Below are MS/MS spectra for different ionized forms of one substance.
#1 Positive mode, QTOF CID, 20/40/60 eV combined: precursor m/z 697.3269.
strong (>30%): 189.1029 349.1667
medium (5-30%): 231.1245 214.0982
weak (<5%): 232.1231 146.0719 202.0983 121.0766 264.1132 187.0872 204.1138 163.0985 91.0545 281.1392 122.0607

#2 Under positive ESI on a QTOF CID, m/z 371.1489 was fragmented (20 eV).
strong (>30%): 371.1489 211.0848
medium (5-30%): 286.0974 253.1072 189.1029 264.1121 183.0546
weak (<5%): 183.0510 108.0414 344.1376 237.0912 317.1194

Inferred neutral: 348.1598 from 697.3269 as [2M+H]+; 348.1597 from 371.1489 as [M+Na]+
Q: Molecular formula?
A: C20H20N4O2
Q: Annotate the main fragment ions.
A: from the [2M+H]+ precursor, 349.1667 C20H21N4O2+, 231.1245 C12H15N4O+, 189.1029 C11H13N2O+, 146.0719 C8H8N3+
Q: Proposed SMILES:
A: O=C(Nc1ccc(NCc2noc(Cc3ccccc3)n2)cc1)C1CC1
